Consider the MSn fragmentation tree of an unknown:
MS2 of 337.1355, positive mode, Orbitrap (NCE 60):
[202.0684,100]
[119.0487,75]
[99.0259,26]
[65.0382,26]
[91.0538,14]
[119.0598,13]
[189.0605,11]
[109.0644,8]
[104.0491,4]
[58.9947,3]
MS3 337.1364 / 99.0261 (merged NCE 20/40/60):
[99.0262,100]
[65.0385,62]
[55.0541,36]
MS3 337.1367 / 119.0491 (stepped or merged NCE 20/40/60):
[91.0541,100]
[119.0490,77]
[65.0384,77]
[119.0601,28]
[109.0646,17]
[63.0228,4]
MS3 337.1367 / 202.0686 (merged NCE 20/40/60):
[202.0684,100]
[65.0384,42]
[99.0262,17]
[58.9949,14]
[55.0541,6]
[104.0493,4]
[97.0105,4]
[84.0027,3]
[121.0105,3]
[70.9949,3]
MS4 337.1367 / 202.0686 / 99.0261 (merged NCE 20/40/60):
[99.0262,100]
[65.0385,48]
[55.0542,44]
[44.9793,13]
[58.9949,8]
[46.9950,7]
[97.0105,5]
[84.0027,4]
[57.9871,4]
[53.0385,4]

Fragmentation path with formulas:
C20H21N2OS+, minus C12H14N2S gives C8H7O+
C20H21N2OS+, minus C8H9NO gives C12H12NS+
Adduct	[M+H]+
Formula	C20H20N2OS
Smiles	Cc1ccc(C(=O)NCCc2sc(-c3ccccc3)nc2C)cc1
